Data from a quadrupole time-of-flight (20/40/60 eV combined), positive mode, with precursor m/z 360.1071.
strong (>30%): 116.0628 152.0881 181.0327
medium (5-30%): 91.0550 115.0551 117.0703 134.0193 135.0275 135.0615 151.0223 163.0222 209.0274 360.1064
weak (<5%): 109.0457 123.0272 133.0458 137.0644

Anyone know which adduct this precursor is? [M+H]+
Suggest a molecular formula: C19H18FNO3S
Identify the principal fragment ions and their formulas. 209.0274 C10H9O3S+, 152.0881 C9H11FN+, 117.0703 C9H9+
Index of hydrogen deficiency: 11
Structure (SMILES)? O=C(NC1(c2ccccc2F)CC1)C1CCS(=O)(=O)c2ccccc21
What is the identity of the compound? N-[1-(2-fluorophenyl)cyclopropyl]-1,1-dioxo-3,4-dihydro-2H-1lambda6-benzothiopyran-4-carboxamide
